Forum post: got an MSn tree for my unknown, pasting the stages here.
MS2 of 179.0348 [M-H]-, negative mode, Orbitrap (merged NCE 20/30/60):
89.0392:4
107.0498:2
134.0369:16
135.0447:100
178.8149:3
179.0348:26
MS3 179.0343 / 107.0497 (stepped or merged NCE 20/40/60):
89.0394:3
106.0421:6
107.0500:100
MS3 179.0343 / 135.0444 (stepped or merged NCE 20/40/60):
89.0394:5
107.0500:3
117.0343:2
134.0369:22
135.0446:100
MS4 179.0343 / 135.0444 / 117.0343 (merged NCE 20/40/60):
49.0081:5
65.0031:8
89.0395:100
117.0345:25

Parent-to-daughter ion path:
C9H7O4-, minus C2O3 gives C7H7O-
C9H7O4-, minus CO2 gives C8H7O2-, minus H2O gives C8H5O-
FORMULA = C9H8O4
NP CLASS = Shikimates and Phenylpropanoids / Phenylpropanoids (C6-C3)
SMILES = O=C(O)C=Cc1ccc(O)c(O)c1
NAME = caffeic acid
REPORTED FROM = Vitis vinifera, Olea europaea, Actaea racemosa and 432 more
